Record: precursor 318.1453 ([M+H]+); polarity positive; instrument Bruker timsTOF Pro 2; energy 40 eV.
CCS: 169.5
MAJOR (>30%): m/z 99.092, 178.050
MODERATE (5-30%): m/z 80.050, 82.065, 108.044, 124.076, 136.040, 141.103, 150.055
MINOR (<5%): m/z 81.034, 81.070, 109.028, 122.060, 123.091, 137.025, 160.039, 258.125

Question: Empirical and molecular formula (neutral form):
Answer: C16H19N3O4
Question: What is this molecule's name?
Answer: N-(4-hydroxy-3-{4-oxo-3,9-diazabicyclo[4.2.1]nonane-9-carbonyl}phenyl)acetamide
Question: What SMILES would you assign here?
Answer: N(C(C)=O)c1ccc(O)c(C(=O)N2C3CCC2CC(=O)NC3)c1
